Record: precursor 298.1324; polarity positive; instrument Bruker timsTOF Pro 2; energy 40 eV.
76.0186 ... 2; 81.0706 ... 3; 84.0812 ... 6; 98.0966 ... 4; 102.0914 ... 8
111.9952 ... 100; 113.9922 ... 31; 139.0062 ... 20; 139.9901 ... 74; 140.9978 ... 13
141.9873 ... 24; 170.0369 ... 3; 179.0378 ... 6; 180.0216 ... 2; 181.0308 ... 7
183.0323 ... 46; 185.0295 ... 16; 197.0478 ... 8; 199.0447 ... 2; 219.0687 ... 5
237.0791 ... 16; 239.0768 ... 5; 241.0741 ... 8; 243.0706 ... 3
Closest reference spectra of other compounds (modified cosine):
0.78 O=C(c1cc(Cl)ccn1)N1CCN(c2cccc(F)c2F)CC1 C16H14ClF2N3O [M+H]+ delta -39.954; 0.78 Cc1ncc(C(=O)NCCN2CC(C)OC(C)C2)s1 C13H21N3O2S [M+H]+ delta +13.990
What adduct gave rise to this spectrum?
[M+H]+
Neutral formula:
C14H20ClN3O2
Peak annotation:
183.0323 C8H8ClN2O+; 139.9901 C6H3ClNO+; 111.9952 C5H3ClN+
Assigned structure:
CC1CN(C(=O)c2ccc(Cl)cn2)CC(C)N1CCO
